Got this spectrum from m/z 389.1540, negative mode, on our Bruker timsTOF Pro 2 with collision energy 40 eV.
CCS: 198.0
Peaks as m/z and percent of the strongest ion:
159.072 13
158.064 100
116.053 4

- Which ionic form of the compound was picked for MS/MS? [M-H]-
- Based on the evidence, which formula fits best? C20H26N2O4S
- Exercise: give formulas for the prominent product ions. 159.072 C7H13NOS-; 158.064 C7H12NOS-; 116.053 C5H10NS-
- Unsaturation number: 9
- In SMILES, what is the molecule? CC(C)(C)NC(=O)C1CSCN1C(=O)C1CC1c1ccc2c(c1)OCCO2
